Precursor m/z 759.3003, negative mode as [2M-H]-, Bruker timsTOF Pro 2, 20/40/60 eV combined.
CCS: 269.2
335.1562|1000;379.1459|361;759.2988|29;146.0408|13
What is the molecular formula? C22H21FN2O3
The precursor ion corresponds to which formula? C44H41F2N4O6-
Output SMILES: c12ccc(F)cc1c(CC(=O)N1CCC(C(=O)O)(c3ccccc3)CC1)c[nH]2
What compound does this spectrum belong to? 1-[2-(5-fluoro-1H-indol-3-yl)acetyl]-4-phenylpiperidine-4-carboxylic acid
